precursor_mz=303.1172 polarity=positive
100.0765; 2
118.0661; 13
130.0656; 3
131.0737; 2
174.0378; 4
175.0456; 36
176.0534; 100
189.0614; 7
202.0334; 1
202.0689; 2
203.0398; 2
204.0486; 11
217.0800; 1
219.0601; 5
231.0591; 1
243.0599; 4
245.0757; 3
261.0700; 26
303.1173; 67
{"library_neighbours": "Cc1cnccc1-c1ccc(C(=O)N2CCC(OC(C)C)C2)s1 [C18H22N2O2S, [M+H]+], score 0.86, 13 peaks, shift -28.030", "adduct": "[M+H]+", "formula": "C16H18N2O2S", "fragments": "261.0700 C13H13N2O2S+; 219.0601 C11H11N2OS+; 204.0486 C11H10NOS+; 176.0534 C10H10NS+; 175.0456 C10H9NS+", "rdbe": "9", "groups": "amide, pyridine, morpholine, thiophene", "smiles": "c1cc(-c2ccc(C(=O)N3CCOCC3C)s2)c(C)cn1", "instrument": "Bruker timsTOF Pro 2", "collision_energy": "40 eV"}
